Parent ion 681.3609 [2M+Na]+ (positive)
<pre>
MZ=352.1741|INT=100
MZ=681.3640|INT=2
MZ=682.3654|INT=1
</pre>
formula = C17H23N5O2
fragments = 352.1741 C17H23N5NaO2+
instrument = Bruker timsTOF Pro 2
collision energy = 20/40/60 eV combined
ccs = 265.4
